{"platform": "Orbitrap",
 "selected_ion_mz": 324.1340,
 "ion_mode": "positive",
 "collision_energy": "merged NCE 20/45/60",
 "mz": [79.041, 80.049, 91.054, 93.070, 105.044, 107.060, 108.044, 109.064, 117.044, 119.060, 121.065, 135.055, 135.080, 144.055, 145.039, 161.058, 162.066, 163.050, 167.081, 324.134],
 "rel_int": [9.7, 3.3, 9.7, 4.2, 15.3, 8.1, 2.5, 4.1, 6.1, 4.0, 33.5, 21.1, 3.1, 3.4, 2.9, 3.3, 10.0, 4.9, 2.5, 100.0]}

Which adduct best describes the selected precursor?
[M+H]+
How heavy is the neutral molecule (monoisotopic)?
323.1270
Any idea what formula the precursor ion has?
C18H18N3O3+
Peak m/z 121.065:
C8H9O+
Which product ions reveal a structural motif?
91.054 = benzyl/tropylium
Candidate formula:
C18H17N3O3
Rings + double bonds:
12
Groups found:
amide, methoxy, benzene ring, pyridine
Assigned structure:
COc1ccccc1CCC(=O)Nc1cc(-c2cccnc2)no1
Chemical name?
3-(2-METHOXYPHENYL)-N-[3-(PYRIDIN-3-YL)-1,2-OXAZOL-5-YL]PROPANAMIDE
